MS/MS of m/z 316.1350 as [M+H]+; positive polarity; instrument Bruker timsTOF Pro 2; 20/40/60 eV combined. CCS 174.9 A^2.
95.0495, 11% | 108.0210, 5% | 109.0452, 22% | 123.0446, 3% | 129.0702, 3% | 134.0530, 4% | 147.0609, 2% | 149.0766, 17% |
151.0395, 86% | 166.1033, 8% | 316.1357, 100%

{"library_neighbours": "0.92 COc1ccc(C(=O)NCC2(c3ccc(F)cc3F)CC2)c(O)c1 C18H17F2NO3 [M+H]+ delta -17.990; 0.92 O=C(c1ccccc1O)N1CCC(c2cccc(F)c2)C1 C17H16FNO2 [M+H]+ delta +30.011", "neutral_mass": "315.1271", "formula": "C18H18FNO3", "precursor_ion": "C18H19FNO3+", "fragments": "166.1033 C10H13FN+, 151.0395 C8H7O3+, 149.0766 C10H10F+, 109.0452 C7H6F+, 95.0495 C6H7O+", "smiles": "O=C(c1ccc(OC)cc1O)N1CCC(c2cccc(F)c2)C1"}
